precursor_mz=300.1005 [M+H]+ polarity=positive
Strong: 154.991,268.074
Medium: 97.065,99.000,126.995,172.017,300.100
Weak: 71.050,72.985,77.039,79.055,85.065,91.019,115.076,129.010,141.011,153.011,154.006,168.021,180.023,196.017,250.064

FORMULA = C14H18ClNO4
NEUTRAL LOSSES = CH4O (methanol) to 268.074
SMILES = COCC(NC(=O)c1ccc(Cl)c(O)c1)C1CCCO1
INSTRUMENT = Bruker timsTOF Pro 2
COLLISION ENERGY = 20/40/60 eV combined
CCS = 166.4
